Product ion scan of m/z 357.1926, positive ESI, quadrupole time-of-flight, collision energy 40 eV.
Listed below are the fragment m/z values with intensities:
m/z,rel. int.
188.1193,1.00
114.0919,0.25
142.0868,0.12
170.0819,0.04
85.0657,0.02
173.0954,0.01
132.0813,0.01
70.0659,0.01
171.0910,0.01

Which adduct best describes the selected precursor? [M+H]+
Empirical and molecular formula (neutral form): C19H24N4O3
What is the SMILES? c1c(-c2ccccc2C)nn(C)c1NC(=O)CN1CCCCC(O)C1=O
